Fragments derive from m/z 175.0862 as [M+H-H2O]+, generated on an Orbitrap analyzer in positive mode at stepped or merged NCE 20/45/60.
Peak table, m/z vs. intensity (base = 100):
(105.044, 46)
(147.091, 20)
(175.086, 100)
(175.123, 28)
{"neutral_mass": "192.0899", "formula": "C10H12N2O2", "fragments": "147.091 C9H11N2+; 105.044 C6H5N2+", "neutral_losses": "CO (carbon monoxide) to 147.091", "smiles": "Nc1nc2c(cc1C(=O)O)CCCC2"}
